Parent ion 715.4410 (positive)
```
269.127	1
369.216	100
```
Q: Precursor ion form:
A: [2M+Na]+
Q: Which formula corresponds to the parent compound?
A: C20H30N2O3
Q: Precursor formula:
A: C40H60N4NaO6+
Q: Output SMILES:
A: OCCC(C)(CC)NC(=O)C1CCCN(C(=O)c2ccc(C)cc2)C1
Q: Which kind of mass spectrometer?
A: Bruker timsTOF Pro 2
Q: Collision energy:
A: 60 eV
Q: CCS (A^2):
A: 269.9
